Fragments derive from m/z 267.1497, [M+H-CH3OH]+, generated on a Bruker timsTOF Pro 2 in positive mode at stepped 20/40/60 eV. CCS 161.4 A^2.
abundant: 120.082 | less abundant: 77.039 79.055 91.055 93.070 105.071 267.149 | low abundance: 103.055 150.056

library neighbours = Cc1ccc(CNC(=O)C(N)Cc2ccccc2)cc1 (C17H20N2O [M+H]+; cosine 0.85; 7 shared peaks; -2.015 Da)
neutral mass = 298.1681
formula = C18H22N2O2
fragments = 120.082 C8H10N+; 105.071 C8H9+; 93.070 C7H9+; 91.055 C7H7+; 77.039 C6H5+
smiles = COCc1ccccc1CNC(=O)NCc1cccc(C)c1
